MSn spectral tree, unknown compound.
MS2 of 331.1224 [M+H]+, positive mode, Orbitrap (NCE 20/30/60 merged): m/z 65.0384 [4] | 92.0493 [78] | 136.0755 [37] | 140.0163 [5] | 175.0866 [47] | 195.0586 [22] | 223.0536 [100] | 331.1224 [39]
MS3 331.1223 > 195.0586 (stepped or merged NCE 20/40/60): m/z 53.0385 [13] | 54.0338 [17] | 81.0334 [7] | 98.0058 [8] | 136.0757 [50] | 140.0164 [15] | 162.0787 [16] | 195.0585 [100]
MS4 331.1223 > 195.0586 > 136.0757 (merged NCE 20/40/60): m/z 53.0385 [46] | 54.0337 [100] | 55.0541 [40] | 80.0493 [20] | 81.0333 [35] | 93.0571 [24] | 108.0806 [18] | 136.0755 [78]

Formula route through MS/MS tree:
C16H19N4O2S+ -(C7H8N2O)-> C9H11N2OS+ -(CHNS)-> C8H10NO+
1. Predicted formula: C16H18N4O2S
2. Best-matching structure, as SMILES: CCc1cc(=O)n2c(n1)SCC2CC(=O)NCc1ccncc1
